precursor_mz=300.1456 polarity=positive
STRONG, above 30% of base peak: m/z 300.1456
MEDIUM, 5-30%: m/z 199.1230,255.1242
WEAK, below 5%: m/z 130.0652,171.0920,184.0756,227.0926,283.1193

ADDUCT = [M+H]+
NEUTRAL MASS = 299.1382
FORMULA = C15H17N5O2
PRECURSOR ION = C15H18N5O2+
NEUTRAL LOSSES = CH3NO (formamide (or NH3 + CO)) to 255.1242
SMILES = CCn1nncc1C(=O)N1Cc2ccccc2CC1C(N)=O
INSTRUMENT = Orbitrap ID-X
COLLISION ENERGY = NCE 15
